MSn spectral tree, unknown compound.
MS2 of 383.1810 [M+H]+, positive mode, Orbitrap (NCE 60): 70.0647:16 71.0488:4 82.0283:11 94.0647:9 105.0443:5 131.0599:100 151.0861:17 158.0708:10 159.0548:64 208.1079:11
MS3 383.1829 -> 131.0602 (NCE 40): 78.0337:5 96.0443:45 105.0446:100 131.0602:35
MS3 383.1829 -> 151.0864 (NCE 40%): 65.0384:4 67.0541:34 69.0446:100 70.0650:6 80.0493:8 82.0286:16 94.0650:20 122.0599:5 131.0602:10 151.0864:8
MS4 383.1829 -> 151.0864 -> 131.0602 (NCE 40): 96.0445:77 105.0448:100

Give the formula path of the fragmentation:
C19H23N6O3+ -(C11H16N4O3)-> C8H7N2+
Formula	C19H22N6O3
Smiles	c1cccn2cc(CC(=O)NC3CCN(c4cc(=O)n(C)c(=O)n4C)C3)nc12
